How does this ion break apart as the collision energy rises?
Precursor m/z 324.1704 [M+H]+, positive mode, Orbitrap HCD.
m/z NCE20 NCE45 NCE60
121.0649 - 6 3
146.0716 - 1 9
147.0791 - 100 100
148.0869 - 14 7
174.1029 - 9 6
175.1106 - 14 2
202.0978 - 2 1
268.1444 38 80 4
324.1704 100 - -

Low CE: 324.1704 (C19H22N3O2+) most intense. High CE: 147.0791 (C8H9N3+) most intense.
formula	C19H21N3O2
smiles	CCC(=O)N=c1n(C)c2ccccc2n1CCOc1ccccc1
